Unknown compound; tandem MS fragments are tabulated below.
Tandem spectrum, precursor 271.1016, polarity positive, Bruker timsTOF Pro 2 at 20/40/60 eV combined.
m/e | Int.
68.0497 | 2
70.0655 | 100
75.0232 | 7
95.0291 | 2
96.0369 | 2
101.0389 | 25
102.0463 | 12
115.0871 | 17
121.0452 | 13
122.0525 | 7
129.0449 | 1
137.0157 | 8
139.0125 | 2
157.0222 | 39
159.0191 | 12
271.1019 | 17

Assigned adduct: [M+H]+. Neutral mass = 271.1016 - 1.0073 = 270.0943 Da.
Mass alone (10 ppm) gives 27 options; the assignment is C13H16ClFN2O, error +3.0 ppm, RDBE 6.
Given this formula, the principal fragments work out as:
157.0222 C8H7ClF+, loss of C5H10N2O
137.0157 C8H6Cl+, loss of C5H11FN2O
121.0452 C8H6F+, loss of C5H11ClN2O
115.0871 C5H11N2O+, loss of C8H6ClF
102.0463 C8H6+, loss of C5H11ClFN2O
101.0389 C8H5+, loss of C5H12ClFN2O
70.0655 C4H8N+, loss of C9H9ClFNO; pyrrolinium (proline/pyrrolidine immonium)
The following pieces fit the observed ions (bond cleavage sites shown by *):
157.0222 *C(C)c1ccc(Cl)c(F)c1
137.0157 *c1cc(C(*)C)ccc1Cl
121.0452 *c1ccc(C(*)C)cc1F
115.0871 *NC(=O)C1CCCN1
ID: CC(NC(=O)C1CCCN1)c1ccc(Cl)c(F)c1  FORMULA: C13H16ClFN2O
